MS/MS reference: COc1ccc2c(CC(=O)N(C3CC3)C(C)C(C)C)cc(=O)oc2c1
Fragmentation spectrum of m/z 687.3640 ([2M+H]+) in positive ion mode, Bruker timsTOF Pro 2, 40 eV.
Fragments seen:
(71.086,12)
(128.144,16)
(154.123,7)
(191.072,3)
(217.049,10)
(274.107,36)
(344.186,100)
CCS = 256.7
